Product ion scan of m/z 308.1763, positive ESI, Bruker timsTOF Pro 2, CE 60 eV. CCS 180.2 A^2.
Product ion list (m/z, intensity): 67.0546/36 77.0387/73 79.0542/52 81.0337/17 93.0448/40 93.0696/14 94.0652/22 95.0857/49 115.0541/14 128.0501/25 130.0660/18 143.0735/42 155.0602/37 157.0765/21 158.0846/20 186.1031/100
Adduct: [M+H]+
Formula: C19H21N3O
Smiles: c1ccccc1-c1ccc(N(C)C(=O)C2C3CCCCC32)nn1
